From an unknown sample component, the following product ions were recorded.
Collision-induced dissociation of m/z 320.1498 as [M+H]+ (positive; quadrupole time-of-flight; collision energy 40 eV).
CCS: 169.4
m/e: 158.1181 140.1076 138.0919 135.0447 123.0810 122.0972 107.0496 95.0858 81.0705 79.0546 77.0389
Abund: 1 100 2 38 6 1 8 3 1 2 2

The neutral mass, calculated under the [M+H]+ assumption, is 320.1498 - 1.0073 = 319.1425 Da.
35 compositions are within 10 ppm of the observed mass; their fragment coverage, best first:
C10H21N7O3S -0.4 ppm, 100%
C17H21NO5 +1.7 ppm, 100%
C11H22N5O4P +5.0 ppm, 100%
Parsimony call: C17H21NO5 (+1.7 ppm, RDBE 8) beats C10H21N7O3S, which covers the fragments equally but needs more heteroatom kinds.
Here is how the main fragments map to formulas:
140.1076 C8H14NO+, loss of C9H8O4
135.0447 C8H7O2+, loss of C9H15NO3
123.0810 C8H11O+, loss of C9H11NO4
107.0496 C7H7O+, loss of C10H15NO4
95.0858 C7H11+, loss of C10H11NO5
Possible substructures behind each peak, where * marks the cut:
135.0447 *C1COc2ccccc2O1
107.0496 *COc1ccccc1*
Formula C17H21NO5 - structure O=C(O)CCC1CCCCN1C(=O)C1COc2ccccc2O1.
